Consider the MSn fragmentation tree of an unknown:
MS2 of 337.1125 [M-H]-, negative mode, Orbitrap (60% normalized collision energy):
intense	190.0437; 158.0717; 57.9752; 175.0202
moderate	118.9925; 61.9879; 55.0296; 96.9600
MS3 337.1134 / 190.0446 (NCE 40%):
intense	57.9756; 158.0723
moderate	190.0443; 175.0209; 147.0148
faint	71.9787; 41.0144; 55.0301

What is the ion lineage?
C18H17N4OS-, minus C9H9NO gives C9H8N3S-
Chemical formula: C18H18N4OS. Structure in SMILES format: Cc1ccc(NC(=O)CSc2nnc(-c3ccccc3)n2C)cc1.
